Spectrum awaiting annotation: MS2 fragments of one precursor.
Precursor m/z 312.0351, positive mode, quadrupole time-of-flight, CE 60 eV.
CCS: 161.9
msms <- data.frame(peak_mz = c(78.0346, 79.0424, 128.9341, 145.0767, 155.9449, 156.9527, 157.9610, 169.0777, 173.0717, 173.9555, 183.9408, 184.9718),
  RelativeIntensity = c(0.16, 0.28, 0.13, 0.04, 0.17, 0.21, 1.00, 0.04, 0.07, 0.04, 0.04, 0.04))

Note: [M+H]+ assumed; M = 312.0351 - 1.0073 = 311.0278 Da.
Allowing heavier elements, C12H14BrN3O2 fits at +2.8 ppm (RDBE 7).
Here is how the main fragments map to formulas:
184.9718 C6H6BrN2+, loss of C6H9NO2
173.0717 C10H9N2O+, loss of C2H6BrNO
157.9610 C5H5BrN+, loss of C7H10N2O2
156.9527 C5H4BrN+, loss of C7H11N2O2
155.9449 C5H3BrN+, loss of C7H12N2O2
79.0424 C5H5N+, loss of C7H10BrN2O2
78.0346 C5H4N+, loss of C7H11BrN2O2
Observed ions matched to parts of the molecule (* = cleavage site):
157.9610 *c1ccncc1Br
156.9527 *c1ccncc1Br
155.9449 *c1ccncc1Br
79.0424 *c1ccncc1*
Candidate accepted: C(=O)(c1ccncc1Br)N1CC(C)C(C(N)=O)C1, C12H14BrN3O2.
